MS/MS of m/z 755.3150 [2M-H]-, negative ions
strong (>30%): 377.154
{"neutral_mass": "378.1613", "formula": "C19H26N2O4S", "rdbe": "8", "instrument": "Bruker timsTOF Pro 2", "collision_energy": "40 eV", "ccs": "261.4"}
